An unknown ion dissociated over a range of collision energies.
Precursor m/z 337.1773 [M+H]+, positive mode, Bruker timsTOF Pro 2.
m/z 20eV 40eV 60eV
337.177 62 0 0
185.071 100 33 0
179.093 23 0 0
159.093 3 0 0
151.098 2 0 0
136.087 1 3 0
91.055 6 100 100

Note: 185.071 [C11H9N2O+] is the top peak at low CE, replaced by 91.055 [C7H7+] once the energy is high.
Neutral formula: C18H20N6O. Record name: 3-[1-(1-benzyl-1H-pyrazole-4-carbonyl)pyrrolidin-3-yl]-5-methyl-1H-1,2,4-triazole. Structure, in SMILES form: n1cc(C(=O)N2CCC(c3n[nH]c(C)n3)C2)cn1Cc1ccccc1.
